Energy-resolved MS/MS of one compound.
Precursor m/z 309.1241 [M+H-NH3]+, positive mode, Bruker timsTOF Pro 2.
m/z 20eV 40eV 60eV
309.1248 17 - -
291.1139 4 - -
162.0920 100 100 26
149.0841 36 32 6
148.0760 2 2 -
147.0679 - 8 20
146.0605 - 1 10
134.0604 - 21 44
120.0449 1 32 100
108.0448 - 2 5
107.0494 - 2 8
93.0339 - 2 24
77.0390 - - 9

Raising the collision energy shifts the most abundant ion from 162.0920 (C10H12NO+) to 120.0449 (C7H6NO+).
Question: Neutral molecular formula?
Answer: C18H19N3O3
Question: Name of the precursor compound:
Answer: 2-[2-(2-methyl-3,4-dihydro-2H-1,4-benzoxazin-4-yl)acetamido]benzamide
Question: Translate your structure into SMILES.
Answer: CC1CN(CC(=O)Nc2ccccc2C(N)=O)c2ccccc2O1
